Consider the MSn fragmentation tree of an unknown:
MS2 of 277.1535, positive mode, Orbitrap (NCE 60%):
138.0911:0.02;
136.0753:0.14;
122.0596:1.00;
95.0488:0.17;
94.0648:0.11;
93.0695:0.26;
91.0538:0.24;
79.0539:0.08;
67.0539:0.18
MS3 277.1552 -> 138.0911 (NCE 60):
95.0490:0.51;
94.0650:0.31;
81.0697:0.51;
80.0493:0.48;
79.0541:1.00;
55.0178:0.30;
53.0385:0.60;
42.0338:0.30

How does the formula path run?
C15H21N2O3+ -(C7H9NO2)-> C8H12NO+
Adduct	[M+H]+
Formula	C15H20N2O3
Smiles	Cc1cc(C(=O)N2CCC3(CC2)CC3C(=O)O)c(C)[nH]1
